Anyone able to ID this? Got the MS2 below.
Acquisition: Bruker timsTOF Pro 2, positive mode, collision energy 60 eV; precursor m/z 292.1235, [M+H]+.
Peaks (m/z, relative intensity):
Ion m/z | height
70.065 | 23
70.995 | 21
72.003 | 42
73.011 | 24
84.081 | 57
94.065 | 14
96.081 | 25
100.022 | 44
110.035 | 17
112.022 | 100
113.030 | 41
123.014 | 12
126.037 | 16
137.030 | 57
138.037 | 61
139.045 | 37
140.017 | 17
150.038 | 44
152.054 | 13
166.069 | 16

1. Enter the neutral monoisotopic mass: 291.1154
2. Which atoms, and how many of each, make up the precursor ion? C13H18N5OS+
3. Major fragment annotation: 150.038 C8H8NS+; 139.045 C7H9NS+; 138.037 C7H8NS+; 137.030 C7H7NS+; 113.030 C5H7NS+; 112.022 C5H6NS+; 100.022 C4H6NS+; 84.081 C5H10N+
4. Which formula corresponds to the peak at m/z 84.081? C5H10N+
5. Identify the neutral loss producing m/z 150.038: C5H10N4O
6. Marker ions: 84.081 = tetrahydropyridinium (piperidine type)
7. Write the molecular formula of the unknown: C13H17N5OS
8. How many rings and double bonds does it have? 8
9. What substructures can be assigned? amide, piperidine, thiazole
10. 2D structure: c1(C)csc(C2CCCCN2C(=O)Cn2cncn2)n1
11. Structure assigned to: 1-[2-(4-methyl-1,3-thiazol-2-yl)piperidin-1-yl]-2-(1H-1,2,4-triazol-1-yl)ethan-1-one
